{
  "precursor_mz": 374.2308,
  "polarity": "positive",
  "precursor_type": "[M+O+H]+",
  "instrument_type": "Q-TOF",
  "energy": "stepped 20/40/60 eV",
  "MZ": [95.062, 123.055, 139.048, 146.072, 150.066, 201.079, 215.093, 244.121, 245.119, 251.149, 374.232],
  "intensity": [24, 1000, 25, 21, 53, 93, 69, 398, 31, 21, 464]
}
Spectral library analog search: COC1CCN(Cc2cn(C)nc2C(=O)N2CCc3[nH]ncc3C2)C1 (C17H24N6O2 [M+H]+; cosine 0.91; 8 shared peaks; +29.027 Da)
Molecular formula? C18H27N7O
What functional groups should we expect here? amide; tertiary amine; pyrrolidine; pyrazole
2D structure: CN(C)C1CCN(Cc2cn(C)nc2C(=O)N2CCc3[nH]ncc3C2)C1
